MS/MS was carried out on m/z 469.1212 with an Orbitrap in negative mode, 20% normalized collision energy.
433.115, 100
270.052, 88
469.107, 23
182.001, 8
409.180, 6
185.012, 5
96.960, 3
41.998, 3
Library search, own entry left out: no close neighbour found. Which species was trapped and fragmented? [M+Cl]-. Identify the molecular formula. C21H24ClFN4O3. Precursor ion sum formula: C21H24Cl2FN4O3-. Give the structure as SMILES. CC1CN(Cc2ccc(F)cc2)CCN1C(=O)COc1ccc(Cl)cc1NC(N)=O.
